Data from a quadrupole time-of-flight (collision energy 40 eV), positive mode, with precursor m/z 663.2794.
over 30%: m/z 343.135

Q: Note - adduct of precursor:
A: [2M+Na]+
Q: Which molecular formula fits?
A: C16H18F2N4O
